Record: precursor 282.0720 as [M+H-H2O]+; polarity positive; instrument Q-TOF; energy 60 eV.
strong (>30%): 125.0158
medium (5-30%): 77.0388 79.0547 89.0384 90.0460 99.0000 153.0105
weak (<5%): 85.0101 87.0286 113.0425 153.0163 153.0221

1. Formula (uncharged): C14H18ClNO2S
2. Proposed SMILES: Cc1ccc(C(=O)NCC2(O)CCSCC2)cc1Cl
